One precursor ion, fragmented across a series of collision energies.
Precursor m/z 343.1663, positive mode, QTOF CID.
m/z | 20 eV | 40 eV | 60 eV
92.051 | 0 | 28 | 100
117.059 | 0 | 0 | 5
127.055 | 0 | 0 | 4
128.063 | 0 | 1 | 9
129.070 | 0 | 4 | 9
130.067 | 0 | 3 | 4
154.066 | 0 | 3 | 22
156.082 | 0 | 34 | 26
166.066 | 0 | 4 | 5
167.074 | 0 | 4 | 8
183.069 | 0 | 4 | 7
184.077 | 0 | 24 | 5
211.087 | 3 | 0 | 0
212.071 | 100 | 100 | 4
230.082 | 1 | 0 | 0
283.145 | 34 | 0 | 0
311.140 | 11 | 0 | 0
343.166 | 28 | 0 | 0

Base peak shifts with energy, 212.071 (C13H10NO2+) first, then 92.051 (C6H6N+) at the top of the ramp.
1. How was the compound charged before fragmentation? [M+H]+
2. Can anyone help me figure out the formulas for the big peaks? 311.140 C18H19N2O3+; 283.145 C17H19N2O2+; 212.071 C13H10NO2+; 184.077 C12H10NO+; 156.082 C11H10N+; 154.066 C11H8N+; 92.051 C6H6N+
3. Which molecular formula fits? C19H22N2O4
4. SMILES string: CCC(C)(NC(=O)c1cccc(OCc2cccnc2)c1)C(=O)OC
